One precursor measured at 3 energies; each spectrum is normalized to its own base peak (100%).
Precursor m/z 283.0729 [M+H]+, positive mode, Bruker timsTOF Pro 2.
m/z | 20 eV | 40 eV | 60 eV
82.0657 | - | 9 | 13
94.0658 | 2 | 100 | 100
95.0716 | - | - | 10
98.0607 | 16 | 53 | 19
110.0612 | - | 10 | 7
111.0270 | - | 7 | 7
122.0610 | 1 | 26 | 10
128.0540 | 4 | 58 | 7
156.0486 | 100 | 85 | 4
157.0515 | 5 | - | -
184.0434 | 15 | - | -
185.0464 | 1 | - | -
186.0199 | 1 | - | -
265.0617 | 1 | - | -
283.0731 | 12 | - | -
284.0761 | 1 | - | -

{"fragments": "184.0434 C8H10NO2S+, 98.0607 C5H8NO+, 82.0657 C5H8N+", "formula": "C10H13F3N2O2S", "smiles": "CC12CCC(=O)N1C(C(=O)NCC(F)(F)F)CS2", "name": "7a-methyl-5-oxo-N-(2,2,2-trifluoroethyl)-hexahydropyrrolo[2,1-b][1,3]thiazole-3-carboxamide"}
